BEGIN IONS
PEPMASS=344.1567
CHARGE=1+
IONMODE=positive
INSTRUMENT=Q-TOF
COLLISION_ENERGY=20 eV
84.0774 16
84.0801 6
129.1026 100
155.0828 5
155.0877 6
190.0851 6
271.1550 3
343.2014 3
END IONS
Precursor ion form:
[M+H]+
Based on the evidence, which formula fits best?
C16H20F3N3O2
Any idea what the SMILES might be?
O=C(NCC(c1ccccc1)C(F)(F)F)NC1CCCCNC1=O
